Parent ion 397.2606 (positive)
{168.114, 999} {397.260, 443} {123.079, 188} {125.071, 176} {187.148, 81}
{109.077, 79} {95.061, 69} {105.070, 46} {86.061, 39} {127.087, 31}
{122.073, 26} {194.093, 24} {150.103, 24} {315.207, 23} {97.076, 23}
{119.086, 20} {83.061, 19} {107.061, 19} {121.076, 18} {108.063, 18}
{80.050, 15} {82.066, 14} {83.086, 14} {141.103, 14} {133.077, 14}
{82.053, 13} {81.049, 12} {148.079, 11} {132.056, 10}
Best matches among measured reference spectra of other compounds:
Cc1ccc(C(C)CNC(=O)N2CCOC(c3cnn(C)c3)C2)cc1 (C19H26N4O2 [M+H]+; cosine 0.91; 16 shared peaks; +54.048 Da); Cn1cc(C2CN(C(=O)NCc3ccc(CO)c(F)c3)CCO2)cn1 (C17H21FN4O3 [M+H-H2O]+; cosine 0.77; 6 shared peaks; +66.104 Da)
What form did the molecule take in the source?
[M+H]+
Suggest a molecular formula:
C23H32N4O2
Main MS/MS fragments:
187.148 C14H19+, 168.114 C8H14N3O+, 127.087 C6H11N2O+, 125.071 C6H9N2O+, 109.077 C6H9N2+, 105.070 C8H9+, 95.061 C5H7N2+, 86.061 C4H8NO+
Unsaturation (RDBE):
10
What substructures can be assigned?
urea; benzene ring; morpholine; pyrazole
Structure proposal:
Cn1cc(C2CN(C(=O)NCCc3ccc(C4CCCCC4)cc3)CCO2)cn1
MS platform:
Bruker timsTOF Pro 2
Energy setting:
stepped 20/40/60 eV
Collision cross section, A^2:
194.8
